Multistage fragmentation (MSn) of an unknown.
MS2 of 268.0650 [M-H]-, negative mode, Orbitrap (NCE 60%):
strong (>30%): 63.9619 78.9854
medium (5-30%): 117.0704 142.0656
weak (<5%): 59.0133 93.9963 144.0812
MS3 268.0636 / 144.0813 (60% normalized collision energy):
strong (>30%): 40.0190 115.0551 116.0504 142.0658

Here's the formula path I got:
C12H14NO4S-, minus C2H4O4S gives C10H10N-
Q: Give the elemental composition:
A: C12H15NO4S
Q: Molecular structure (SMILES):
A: CS(=O)(=O)N1CCc2ccccc2C1CC(=O)O
